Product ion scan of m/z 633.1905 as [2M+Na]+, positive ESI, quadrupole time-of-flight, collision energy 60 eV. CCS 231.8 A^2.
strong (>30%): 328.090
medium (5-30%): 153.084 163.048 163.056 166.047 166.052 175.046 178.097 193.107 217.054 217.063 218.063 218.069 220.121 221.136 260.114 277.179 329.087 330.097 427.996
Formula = C14H15N3O5
Rdbe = 9
Smiles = CC(OC(=O)CCn1c(=O)[nH]c(=O)c2ccccc21)C(N)=O
